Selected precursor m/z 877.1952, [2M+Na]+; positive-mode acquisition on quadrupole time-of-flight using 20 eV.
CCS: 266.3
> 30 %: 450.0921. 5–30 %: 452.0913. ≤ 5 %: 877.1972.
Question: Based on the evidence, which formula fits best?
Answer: C21H21N3O3S2
